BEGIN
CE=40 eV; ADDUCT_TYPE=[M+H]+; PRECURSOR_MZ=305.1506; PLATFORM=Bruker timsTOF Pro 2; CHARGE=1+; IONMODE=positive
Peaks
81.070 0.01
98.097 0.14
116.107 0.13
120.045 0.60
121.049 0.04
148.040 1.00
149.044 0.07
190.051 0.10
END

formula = C16H20N2O4
smiles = CC1(C)CN(C(=O)CC2Oc3ccccc3NC2=O)CC1O
